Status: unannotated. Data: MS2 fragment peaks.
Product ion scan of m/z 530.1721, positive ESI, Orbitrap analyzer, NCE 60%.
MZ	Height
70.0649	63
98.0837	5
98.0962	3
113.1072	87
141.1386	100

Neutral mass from [M+H]+: 530.1721 - 1.0073 = 529.1648 Da.
Of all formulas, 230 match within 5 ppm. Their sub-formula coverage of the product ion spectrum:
C15H28ClN9O10 +0.1 ppm, 100%
C26H29Cl2N5O3 +0.1 ppm, 100%
C33H27N3S2 +0.3 ppm, 100%
C33H19N7O -0.5 ppm, 100%
Tie-break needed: C26H29Cl2N5O3 = C33H27N3S2 on fragment coverage. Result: C26H29Cl2N5O3 (+0.1 ppm, RDBE 14).
The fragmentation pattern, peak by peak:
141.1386 C8H17N2+, loss of C18H13Cl2N3O3
113.1072 C6H13N2+, loss of C20H17Cl2N3O3
98.0837 C5H10N2+, loss of C21H20Cl2N3O3
70.0649 C4H8N+, loss of C22H22Cl2N4O3
Substructure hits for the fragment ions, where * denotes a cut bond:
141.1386 *CCCN1CCN(C)CC1
113.1072 *CN1CCN(C)CC1
98.0837 *N1CCN(C)CC1
Matched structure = Bosutinib, C26H29Cl2N5O3, COc1cc(Nc2c(C#N)cnc3cc(OCCCN4CCN(C)CC4)c(OC)cc23)c(Cl)cc1Cl
